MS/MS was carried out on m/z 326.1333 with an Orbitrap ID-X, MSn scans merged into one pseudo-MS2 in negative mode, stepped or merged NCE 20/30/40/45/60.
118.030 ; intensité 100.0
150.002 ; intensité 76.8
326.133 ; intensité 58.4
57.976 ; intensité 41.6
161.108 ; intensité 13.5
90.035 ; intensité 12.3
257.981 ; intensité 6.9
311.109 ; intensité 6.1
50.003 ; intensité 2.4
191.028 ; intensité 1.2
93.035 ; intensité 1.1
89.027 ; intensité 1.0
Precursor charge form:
[M-H]-
Uncharged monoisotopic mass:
327.1405
Which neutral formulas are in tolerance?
C18H21N3OS (+0.1 ppm), C11H18FN9S (+4.8 ppm), C15H19F6N (-4.9 ppm); 20 CHNOPSFCl formulas within 5 ppm
Give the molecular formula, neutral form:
C18H21N3OS
Molecular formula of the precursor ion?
C18H20N3OS-
Calc. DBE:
10
Moieties:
methoxy; aniline nitrogen; benzene ring; piperazine
Which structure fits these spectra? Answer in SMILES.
C1CN(c2ccccc2)CCN1C(=S)Nc1ccc(OC)cc1
